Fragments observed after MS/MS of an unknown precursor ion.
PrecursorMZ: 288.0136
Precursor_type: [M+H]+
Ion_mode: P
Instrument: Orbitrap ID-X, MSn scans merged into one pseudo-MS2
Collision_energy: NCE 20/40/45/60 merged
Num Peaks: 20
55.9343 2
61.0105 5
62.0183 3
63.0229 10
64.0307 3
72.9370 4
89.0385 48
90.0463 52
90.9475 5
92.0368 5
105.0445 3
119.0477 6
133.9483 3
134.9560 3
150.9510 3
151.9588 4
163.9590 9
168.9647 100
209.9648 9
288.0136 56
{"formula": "C13H10BrN3", "smiles": "N#Cc1ccc(NCc2cccc(Br)c2)cn1"}
